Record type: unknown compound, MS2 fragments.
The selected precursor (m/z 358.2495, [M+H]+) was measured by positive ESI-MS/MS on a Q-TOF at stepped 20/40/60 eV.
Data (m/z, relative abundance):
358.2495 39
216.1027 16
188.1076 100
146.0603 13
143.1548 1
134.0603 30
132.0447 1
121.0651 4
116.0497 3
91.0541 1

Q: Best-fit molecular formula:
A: C21H31N3O2
Q: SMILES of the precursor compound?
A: CCN(CC)C1CCN(C(=O)C(C(C)C)N2Cc3ccccc3C2=O)C1
Q: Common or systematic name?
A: 2-[(2S)-1-[3-(diethylamino)pyrrolidin-1-yl]-3-methyl-1-oxobutan-2-yl]-2,3-dihydro-1H-isoindol-1-one
